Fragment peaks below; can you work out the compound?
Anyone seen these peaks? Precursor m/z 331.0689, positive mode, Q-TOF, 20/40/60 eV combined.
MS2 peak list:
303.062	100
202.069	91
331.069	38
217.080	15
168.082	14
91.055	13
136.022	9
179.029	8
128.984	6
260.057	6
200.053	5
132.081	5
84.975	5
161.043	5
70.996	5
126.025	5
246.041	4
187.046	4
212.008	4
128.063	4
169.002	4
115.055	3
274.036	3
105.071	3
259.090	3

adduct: [M+H]+
precursor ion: C15H15N4OS2+
fragments: 217.080 C12H13N2S+, 202.069 C12H12NS+, 200.053 C12H10NS+, 126.025 C5H6N2S+, 91.055 C7H7+
formula: C15H14N4OS2
smiles: O=C(NCc1csc(CCc2ccccc2)n1)c1csnn1
